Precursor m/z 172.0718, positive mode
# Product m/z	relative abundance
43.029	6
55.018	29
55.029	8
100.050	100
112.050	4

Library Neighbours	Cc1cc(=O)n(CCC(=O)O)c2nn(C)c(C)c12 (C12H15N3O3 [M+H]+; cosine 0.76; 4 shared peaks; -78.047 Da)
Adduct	[M+H]+
Candidate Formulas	C6H9N3O3 (+0.8 ppm), C4H11F2N3S (+2.0 ppm)
Formula	C6H9N3O3
Smiles	Cn1cnn(CCC(=O)O)c1=O
Instrument	Orbitrap ID-X
Collision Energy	NCE 60
